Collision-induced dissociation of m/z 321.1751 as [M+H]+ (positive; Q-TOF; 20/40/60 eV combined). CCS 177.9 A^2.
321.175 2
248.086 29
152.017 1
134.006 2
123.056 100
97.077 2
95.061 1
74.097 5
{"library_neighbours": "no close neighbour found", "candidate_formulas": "C17H30Cl2O (+1.4 ppm), C16H24N4OS (+2.3 ppm), C15H29ClN2OS (-3.4 ppm), C14H26FN2O3P (+4.1 ppm); 27 CHNOPSFCl formulas within 10 ppm", "formula": "C16H24N4OS", "precursor_ion": "C16H25N4OS+", "fragments": "248.086 C12H14N3OS+; 123.056 C6H7N2O+; 74.097 C4H12N+", "rdbe": "7", "groups": "amide; tertiary amine; thiophene; pyrazole", "smiles": "CCN(CC)C(CNC(=O)c1c(C)cnn1C)c1ccsc1"}
